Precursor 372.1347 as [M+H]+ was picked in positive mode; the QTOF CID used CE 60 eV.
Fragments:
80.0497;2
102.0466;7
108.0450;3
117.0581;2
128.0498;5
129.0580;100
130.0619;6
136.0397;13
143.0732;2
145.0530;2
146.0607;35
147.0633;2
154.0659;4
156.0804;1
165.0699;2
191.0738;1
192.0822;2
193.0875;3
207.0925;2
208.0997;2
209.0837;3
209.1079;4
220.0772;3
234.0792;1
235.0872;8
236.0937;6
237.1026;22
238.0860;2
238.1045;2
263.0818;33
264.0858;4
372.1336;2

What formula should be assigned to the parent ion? C22H18N3O3+. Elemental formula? C22H17N3O3. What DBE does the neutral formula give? 16. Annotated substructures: amide; benzene ring; pyridine. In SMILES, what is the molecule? Cc1cc(=O)[nH]cc1C(=O)Nc1ccc(Oc2ccnc3ccccc23)cc1. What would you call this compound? 4-methyl-6-oxo-N-[4-(quinolin-4-yloxy)phenyl]-1,6-dihydropyridine-3-carboxamide.
